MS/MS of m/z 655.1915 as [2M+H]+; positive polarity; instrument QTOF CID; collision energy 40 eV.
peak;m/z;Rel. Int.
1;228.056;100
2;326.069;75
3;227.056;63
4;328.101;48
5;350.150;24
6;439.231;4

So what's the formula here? C18H17NO3S
Q: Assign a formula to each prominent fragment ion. 328.101 C18H18NO3S+
